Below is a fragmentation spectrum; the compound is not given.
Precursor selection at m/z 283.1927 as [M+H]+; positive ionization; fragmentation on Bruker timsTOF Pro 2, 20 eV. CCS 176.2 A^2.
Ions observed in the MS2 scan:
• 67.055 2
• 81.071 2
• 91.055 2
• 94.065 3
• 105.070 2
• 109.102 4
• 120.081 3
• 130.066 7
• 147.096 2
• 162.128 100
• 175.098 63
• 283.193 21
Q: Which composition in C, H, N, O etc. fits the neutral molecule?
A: C17H22N4
Q: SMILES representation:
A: c1ccc(-n2cc(CNC3CC4(CCCC4)C3)nn2)cc1
